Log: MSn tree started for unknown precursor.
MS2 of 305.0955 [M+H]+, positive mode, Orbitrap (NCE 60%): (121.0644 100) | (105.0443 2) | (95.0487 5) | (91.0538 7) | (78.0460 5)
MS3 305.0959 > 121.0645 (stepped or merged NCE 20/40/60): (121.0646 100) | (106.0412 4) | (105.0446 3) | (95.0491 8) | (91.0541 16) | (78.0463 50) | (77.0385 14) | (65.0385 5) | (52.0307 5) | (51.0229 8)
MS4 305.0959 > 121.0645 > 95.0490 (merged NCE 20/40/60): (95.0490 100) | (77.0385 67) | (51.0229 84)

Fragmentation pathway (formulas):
C15H17N2O3S+ -(C7H8N2O2S)-> C8H9O+ -(C2H2)-> C6H7O+
Identify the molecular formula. C15H16N2O3S
SMILES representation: COc1ccc(CSCC(=O)NN=Cc2ccco2)cc1
